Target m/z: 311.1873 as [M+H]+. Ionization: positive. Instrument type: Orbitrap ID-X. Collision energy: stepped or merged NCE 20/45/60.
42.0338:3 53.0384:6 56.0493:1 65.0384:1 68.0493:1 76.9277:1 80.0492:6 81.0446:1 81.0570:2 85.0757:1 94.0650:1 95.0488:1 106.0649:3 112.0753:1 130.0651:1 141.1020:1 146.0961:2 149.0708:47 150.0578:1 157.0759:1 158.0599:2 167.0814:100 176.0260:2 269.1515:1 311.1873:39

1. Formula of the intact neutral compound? C18H22N4O
2. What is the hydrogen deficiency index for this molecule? 10
3. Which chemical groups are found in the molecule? amide; pyridine; piperidine; pyrazole
4. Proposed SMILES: Cn1nc(C(=O)N2CCC(c3ccccn3)CC2)cc1C1CC1
